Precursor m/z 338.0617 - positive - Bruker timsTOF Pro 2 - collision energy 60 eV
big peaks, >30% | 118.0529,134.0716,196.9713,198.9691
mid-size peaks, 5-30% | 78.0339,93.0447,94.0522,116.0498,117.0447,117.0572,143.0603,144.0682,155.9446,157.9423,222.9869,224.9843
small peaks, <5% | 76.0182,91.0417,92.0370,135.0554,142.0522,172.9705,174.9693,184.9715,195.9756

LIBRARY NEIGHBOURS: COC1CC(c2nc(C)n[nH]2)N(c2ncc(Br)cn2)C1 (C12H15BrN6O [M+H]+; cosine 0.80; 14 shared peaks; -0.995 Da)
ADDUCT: [M+H]+
NEUTRAL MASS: 337.0538
FORMULA: C13H16BrN5O
SMILES: COC1CC(c2nc(C)n[nH]2)N(c2ncccc2Br)C1
NAME: 3-bromo-2-[(2S,4R)-4-methoxy-2-(3-methyl-1H-1,2,4-triazol-5-yl)pyrrolidin-1-yl]pyridine
